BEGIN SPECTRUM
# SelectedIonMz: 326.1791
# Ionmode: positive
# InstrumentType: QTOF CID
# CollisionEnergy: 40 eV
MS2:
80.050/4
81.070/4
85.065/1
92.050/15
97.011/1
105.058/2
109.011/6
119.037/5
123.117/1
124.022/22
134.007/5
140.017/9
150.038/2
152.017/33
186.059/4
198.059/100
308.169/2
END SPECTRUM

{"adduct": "[M+H]+", "formula": "C17H27NO3S", "smiles": "CCS(=O)(=O)c1ccccc1NCC1CCOC1C(C)(C)C"}
